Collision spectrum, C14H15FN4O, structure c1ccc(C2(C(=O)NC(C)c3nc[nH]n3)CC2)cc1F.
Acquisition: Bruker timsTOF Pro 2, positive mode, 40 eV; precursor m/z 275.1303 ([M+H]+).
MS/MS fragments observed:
> 30 %: 115.0545 [C9H7+] 135.0608 [C9H8F+]. 5–30 %: 96.0558 [C4H6N3+] 109.0450 [C7H6F+] 133.0450 [C9H6F+].
CCS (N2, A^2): 163.8
